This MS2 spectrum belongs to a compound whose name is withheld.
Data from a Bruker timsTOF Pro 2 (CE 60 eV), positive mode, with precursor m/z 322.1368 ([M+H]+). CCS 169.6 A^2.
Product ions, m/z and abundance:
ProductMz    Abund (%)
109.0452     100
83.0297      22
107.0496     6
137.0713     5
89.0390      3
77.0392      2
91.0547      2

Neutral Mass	321.1289
Precursor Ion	C16H18F2N3O2+
Fragments	137.0713 C7H9N2O+; 109.0452 C7H6F+; 107.0496 C7H7O+
Diagnostic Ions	91.0547 = benzyl/tropylium
Formula	C16H17F2N3O2
Groups	secondary amine, benzene ring, pyrimidine
Smiles	O=c1c2c(ncn1Cc1ccccc1OC(F)F)CCNCC2
